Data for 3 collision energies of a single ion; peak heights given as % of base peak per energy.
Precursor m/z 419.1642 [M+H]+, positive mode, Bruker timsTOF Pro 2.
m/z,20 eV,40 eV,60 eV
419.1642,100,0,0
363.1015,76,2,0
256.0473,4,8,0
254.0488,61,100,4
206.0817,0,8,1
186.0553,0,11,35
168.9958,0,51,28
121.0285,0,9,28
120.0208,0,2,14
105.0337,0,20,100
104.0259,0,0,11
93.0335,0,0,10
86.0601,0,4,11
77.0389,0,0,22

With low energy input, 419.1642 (C21H27N2O5S+) is the prominent product ion; with high energy input, 105.0337 (C7H5O+) is.
{"formula": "C21H26N2O5S", "smiles": "CC(C)(C)c1ccc(O)c(NC(=O)c2cccc(S(=O)(=O)N3CCOCC3)c2)c1"}
